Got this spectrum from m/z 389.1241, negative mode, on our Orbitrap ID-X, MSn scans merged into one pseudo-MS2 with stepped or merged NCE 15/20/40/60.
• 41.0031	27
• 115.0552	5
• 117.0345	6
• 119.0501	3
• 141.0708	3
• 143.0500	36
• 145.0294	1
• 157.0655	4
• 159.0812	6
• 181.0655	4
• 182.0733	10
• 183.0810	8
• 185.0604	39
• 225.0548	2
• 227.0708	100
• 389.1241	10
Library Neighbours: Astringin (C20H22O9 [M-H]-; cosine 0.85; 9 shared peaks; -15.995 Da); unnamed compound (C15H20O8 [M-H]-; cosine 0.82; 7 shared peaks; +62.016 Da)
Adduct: [M-H]-
Candidate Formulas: C20H22O8 (-0.2 ppm), C9H18F4N10OS (-2.1 ppm), C9H15F5N10O2 (+3.6 ppm), C13H19FN6O7 (+3.7 ppm); 75 CHNOPSFCl formulas within 5 ppm
Formula: C20H22O8
Class: Stilbenes / Stilbene glycosides
Np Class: Shikimates and Phenylpropanoids > Stilbenoids
Smiles: OCC1OC(Oc2cc(O)cc(C=Cc3ccc(O)cc3)c2)C(O)C(O)C1O
Name: Resveratrol 3-Glucoside
